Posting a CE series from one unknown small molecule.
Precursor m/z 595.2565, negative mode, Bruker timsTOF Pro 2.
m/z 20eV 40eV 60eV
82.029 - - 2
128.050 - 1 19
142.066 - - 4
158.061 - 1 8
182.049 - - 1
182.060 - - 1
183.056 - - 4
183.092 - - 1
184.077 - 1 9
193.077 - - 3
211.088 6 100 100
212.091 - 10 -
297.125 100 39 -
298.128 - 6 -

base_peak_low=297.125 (C17H17N2O3-); base_peak_high=211.088 (C13H11N2O-)
{"adduct": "[2M-H]-", "fragments": "297.125 C17H17N2O3-; 211.088 C13H11N2O-; 128.050 C9H6N-", "formula": "C17H18N2O3", "smiles": "CC(CN(C(=O)c1ccc2ncccc2c1)C1CC1)C(=O)O"}
